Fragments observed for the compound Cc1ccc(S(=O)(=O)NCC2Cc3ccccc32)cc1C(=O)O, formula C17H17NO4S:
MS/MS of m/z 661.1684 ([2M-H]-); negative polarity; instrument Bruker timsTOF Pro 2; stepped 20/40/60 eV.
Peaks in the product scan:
│ n │ Mass │ Height │ Annotation │
│ 1 │ 155.0167 │ 141 │ C7H7O2S- │
│ 2 │ 170.0285 │ 182 │ C7H8NO2S- │
│ 3 │ 196.0438 │ 144 │ C9H10NO2S- │
│ 4 │ 286.0915 │ 414 │ C16H16NO2S- │
│ 5 │ 330.0822 │ 1000 │ C17H16NO4S- │
